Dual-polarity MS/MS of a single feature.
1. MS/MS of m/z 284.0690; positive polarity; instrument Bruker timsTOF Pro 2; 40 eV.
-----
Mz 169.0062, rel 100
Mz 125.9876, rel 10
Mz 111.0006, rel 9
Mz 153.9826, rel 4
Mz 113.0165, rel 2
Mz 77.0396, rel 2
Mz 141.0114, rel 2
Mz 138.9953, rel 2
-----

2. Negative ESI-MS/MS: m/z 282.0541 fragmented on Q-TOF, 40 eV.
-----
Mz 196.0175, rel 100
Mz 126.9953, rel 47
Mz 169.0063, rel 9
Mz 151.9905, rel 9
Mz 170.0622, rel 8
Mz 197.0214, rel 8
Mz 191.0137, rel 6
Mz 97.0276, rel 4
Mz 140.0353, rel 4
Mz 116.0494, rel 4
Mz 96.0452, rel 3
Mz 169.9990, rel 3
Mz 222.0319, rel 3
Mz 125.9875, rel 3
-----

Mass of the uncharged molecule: 283.0617 from 284.0690 as [M+H]+, 283.0614 from 282.0541 as [M-H]-.
What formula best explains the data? C13H14ClNO4
For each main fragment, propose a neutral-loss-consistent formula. from the [M+H]+ precursor, 169.0062 C8H6ClO2+, 153.9826 C7H3ClO2+, 125.9876 C6H3ClO+, 111.0006 C6H4Cl+
Elucidated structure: COc1cc(Cl)ccc1C(=O)NC1CC(C(=O)O)C1
